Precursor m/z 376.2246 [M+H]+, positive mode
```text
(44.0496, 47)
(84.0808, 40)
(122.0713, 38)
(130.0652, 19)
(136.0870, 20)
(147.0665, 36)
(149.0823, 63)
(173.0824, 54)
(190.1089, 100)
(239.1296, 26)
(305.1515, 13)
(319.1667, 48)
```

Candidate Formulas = C21H25N7 (+0.5 ppm), C13H26F5N7 (+0.9 ppm), C20H29F4NO (-3.2 ppm), C11H31FN7O4P (+3.7 ppm), C20H30ClN5 (-4.4 ppm); 20 CHNOPSFCl formulas within 5 ppm
Formula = C21H25N7
Fragments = 319.1667 C18H19N6+; 305.1515 C17H17N6+; 239.1296 C14H15N4+; 190.1089 C9H12N5+; 173.0824 C9H9N4+; 84.0808 C5H10N+; 44.0496 C2H6N+
Class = Piperazines
Smiles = c1(C=Cc2nc(Nc3cc(C)[nH]n3)cc(N3CCN(C)CC3)n2)ccccc1
Instrument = Orbitrap ID-X
Collision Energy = 60% (normalized)
